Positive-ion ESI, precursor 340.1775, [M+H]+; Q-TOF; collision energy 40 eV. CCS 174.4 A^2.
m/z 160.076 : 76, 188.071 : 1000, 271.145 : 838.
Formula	C18H21N5O2
Fragments	271.145 C16H19N2O2+; 188.071 C11H10NO2+; 160.076 C10H10NO+
Groups	amide; lactam; benzene ring; pyrrolidine
Smiles	O=C1CCCN1c1ccc(C(=O)N2CCCC2Cn2ccnn2)cc1
Name	1-{4-[(2S)-2-[(1H-1,2,3-triazol-1-yl)methyl]pyrrolidine-1-carbonyl]phenyl}pyrrolidin-2-one
